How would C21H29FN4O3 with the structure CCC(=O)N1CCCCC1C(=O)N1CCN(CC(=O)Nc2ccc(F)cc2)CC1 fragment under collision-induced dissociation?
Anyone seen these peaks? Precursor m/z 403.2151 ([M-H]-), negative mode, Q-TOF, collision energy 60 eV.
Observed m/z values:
82.0307 , 20;
90.0354 , 3;
110.0420 , 100;
127.0878 , 34;
150.0366 , 3;
166.0872 , 12;
210.1610 , 8;
236.1198 , 10
